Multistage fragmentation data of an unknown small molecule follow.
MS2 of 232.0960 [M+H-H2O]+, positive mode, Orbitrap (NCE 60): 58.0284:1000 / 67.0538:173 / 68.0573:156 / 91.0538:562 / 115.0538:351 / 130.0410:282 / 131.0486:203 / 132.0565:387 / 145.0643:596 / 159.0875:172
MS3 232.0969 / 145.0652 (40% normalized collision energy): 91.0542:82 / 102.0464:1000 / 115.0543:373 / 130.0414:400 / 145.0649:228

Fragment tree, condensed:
C13H14NO3+, minus C3H5NO2 gives C10H9O+
What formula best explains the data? C13H15NO4
Deduced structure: COc1ccc(C2C(C(=O)O)CC(=O)N2C)cc1
Which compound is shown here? 2-(4-methoxyphenyl)-1-methyl-5-oxopyrrolidine-3-carboxylic acid
